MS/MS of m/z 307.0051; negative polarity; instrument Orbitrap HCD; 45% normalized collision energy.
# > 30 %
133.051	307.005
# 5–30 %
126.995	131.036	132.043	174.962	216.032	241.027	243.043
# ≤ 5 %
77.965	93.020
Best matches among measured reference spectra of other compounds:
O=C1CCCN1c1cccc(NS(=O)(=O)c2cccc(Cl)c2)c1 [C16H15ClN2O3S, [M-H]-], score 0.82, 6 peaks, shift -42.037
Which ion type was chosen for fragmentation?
[M-H]-
Assigned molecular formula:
C12H9ClN4O2S
What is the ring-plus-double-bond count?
10
Which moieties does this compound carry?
sulfonamide; benzene ring; pyridine; aryl chloride
Which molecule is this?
4-CHLORO-N-{[1,2,4]TRIAZOLO[1,5-A]PYRIDIN-8-YL}BENZENE-1-SULFONAMIDE
Report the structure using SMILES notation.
O=S(=O)(Nc1cccn2ncnc12)c1ccc(Cl)cc1
